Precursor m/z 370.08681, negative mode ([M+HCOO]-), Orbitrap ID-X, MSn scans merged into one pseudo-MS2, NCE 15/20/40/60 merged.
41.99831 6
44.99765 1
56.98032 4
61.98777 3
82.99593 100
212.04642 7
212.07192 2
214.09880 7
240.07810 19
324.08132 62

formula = C17H15N3O2S
smiles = c1cc(NC(=O)c2cccs2)cc(-c2ccc(OCC)nn2)c1
